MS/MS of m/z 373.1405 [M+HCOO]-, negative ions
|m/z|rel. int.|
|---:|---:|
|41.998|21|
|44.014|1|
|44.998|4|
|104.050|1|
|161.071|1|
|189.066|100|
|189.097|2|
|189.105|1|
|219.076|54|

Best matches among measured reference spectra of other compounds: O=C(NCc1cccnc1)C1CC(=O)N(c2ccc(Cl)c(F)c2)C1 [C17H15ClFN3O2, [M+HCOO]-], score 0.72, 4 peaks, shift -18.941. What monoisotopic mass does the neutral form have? 328.1423. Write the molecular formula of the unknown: C18H20N2O4. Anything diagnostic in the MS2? 41.998 = cyanate. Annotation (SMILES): O=C(NC(CO)C(=O)NCc1ccccc1)OCc1ccccc1. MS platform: Orbitrap ID-X. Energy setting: stepped or merged NCE 15/20/60.
